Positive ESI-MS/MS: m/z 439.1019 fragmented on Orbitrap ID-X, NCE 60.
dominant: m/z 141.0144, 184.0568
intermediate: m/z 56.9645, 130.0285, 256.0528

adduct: [M+H]+
neutral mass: 438.0947
candidate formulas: C15H13F3N10OS (-0.1 ppm), C24H17ClF2N2O2 (-0.1 ppm), C14H24Cl2N8S2 (+0.9 ppm), C16H27Cl2F2O5P (+1.1 ppm), C18H20FN4O4PS (+4.4 ppm); 159 CHNOPSFCl formulas within 5 ppm
formula: C24H17ClF2N2O2
fragments: 184.0568 C9H8F2NO+, 141.0144 C7H3F2O+, 130.0285 C8H4NO+
name: (R)-VU 6008667
smiles: Cc1cc(C23c4ccccc4C(=O)N2CCN3C(=O)c2ccc(F)c(F)c2)ccc1Cl
